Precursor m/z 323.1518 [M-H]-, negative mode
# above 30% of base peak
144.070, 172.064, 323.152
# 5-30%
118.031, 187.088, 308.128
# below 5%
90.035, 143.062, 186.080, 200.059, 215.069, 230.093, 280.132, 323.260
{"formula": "C18H20N4O2", "precursor_ion": "C18H19N4O2-", "fragments": "308.128 C17H16N4O2-; 187.088 C11H11N2O-; 172.064 C10H8N2O-; 144.070 C9H8N2-; 143.062 C9H7N2-; 118.031 C7H4NO-", "smiles": "O=C(NC1CCC(C#N)C1)c1nc(-c2cccc(OC)c2)[nH]c1C", "instrument": "Bruker timsTOF Pro 2", "collision_energy": "20/40/60 eV combined", "ccs": "189.7"}
